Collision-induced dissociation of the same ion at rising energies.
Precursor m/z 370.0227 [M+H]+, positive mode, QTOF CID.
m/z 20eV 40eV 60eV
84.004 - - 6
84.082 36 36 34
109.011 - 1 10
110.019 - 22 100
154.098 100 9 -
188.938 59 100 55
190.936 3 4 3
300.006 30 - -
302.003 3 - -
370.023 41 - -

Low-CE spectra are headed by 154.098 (C7H12N3O+); high-CE spectra are headed by 110.019 (C6H6S+).
Note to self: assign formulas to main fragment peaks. 300.006 C12H15BrNOS+, 188.938 C6H6BrS+, 154.098 C7H12N3O+, 110.019 C6H6S+, 84.082 C5H10N+. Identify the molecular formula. C14H16BrN3O2S. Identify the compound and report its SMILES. CC(C(=O)N1CCCCC1c1ncon1)c1ccc(Br)s1. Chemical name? 2-(5-bromothiophen-2-yl)-1-[2-(1,2,4-oxadiazol-3-yl)piperidin-1-yl]propan-1-one.
